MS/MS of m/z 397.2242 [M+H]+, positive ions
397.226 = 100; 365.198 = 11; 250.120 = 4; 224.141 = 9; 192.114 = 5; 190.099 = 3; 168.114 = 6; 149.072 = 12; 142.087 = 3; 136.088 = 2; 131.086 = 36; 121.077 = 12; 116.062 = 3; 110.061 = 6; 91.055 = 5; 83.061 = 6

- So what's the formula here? C22H28N4O3
- Label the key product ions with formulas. 365.198 C21H25N4O2+, 224.141 C11H18N3O2+, 149.072 C8H9N2O+, 131.086 C10H11+, 121.077 C7H9N2+
- Assigned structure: COCCN1C(=O)CC(C(=O)NCc2ccc3c(c2)CCC3)C1c1nccn1C
- Instrument: Bruker timsTOF Pro 2
- Collision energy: stepped 20/40/60 eV
- CCS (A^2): 201.7
